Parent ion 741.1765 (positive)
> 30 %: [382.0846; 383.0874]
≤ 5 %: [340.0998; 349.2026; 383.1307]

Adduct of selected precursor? [2M+Na]+. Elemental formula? C17H17N3O4S. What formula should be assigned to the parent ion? C34H34N6NaO8S2+. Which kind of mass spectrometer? Bruker timsTOF Pro 2. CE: 40 eV. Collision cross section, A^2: 257.2.
